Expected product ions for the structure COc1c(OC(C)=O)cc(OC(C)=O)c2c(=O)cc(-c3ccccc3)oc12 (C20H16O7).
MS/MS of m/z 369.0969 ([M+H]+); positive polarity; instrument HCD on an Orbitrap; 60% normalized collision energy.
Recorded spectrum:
intense (over 30%)	270.0522
moderate (5 to 30%)	285.0758 [C16H13O5+]
faint (up to 5%)	253.0494 [C15H9O4+]
